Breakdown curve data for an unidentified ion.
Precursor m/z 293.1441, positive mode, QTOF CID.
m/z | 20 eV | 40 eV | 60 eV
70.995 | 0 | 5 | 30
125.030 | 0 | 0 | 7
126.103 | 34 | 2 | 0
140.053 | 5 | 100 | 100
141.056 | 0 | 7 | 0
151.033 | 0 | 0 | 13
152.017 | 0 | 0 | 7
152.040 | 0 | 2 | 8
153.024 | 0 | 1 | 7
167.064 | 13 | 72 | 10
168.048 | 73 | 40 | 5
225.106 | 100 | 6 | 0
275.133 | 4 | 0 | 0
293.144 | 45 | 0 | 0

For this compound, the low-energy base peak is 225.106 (C11H17N2OS+) and the high-energy base peak is 140.053 (C7H10NS+).
How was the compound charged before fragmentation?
[M+H]+
Can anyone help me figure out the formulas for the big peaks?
225.106 C11H17N2OS+, 168.048 C8H10NOS+, 167.064 C8H11N2S+, 151.033 C7H7N2S+, 140.053 C7H10NS+, 126.103 C6H12N3+
Neutral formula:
C14H20N4OS
Candidate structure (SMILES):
CC(Cn1cccn1)NC(=O)Cc1csc(C(C)C)n1
